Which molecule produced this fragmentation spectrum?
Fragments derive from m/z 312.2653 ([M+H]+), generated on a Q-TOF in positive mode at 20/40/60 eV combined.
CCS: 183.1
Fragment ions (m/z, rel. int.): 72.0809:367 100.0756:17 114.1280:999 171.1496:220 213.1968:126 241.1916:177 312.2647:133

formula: C17H33N3O2
smiles: CNC(CC(C)(C)C)C(=O)NC(C(=O)N1CCCC1)C(C)C
